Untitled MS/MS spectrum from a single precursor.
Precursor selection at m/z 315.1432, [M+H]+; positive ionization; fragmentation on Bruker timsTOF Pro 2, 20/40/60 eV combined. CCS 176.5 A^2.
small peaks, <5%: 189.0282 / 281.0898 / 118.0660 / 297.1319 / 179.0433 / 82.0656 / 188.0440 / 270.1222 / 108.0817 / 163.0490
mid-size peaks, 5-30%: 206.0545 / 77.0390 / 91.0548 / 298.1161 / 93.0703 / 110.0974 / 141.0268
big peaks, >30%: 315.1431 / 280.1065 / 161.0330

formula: C14H17F3N4O
groups: amide; primary amine; pyrimidine; trifluoromethyl
smiles: Cc1cc(C(F)(F)F)nc(C(=O)NC2CC(N)C23CCC3)n1
